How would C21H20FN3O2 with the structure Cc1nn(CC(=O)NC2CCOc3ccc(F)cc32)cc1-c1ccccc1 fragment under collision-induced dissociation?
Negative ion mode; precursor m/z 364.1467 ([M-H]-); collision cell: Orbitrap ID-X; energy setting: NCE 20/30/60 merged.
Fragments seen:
(364.147, 27)
(336.116, 7)
(318.144, 100)
(138.036, 26)
(111.025, 18)
(44.998, 10)
